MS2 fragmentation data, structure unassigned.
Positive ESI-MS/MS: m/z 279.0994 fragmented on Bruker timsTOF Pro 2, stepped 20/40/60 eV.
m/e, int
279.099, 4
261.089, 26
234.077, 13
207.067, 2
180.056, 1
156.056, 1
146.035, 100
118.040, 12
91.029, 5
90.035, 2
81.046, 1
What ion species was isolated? [M+H]+
Neutral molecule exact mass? 278.0916
State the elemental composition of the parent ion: C14H11N6O+
Note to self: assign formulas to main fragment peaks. 261.089 C14H9N6+, 146.035 C7H4N3O+, 118.040 C6H4N3+
Suggest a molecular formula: C14H10N6O
How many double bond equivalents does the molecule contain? 13
Structural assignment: O=C(Nc1cccc2cn[nH]c12)c1cnn2cccnc12
